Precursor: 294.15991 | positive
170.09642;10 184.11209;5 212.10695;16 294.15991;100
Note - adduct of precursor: [M+H]+
So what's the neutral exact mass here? 293.1528
Formulas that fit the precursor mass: C18H19N3O (-0.6 ppm), C13H19F4N3 (+3.8 ppm), C15H20FN3O2 (-4.5 ppm), C11H16FN9 (+4.7 ppm); 8 CHNOPSFCl formulas within 5 ppm
What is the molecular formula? C18H19N3O
What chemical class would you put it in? Organoheterocyclic compounds > Indoles and derivatives > Carbazoles
Canonical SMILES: Cc1nccn1CC1CCc2c(c3ccccc3n2C)C1=O
So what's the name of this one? ondansetron
Instrument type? Orbitrap ID-X
Collision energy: NCE 20%
